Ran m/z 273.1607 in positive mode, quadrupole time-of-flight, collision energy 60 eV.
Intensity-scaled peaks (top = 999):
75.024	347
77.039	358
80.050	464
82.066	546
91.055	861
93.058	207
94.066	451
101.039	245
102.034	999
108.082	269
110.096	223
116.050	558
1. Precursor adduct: [M+H]+
2. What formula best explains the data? C16H20N2O2
3. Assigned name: 4-{2-[(2-cyclopropyloxolan-3-yl)amino]ethoxy}benzonitrile
4. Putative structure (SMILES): C1(NCCOc2ccc(C#N)cc2)CCOC1C1CC1
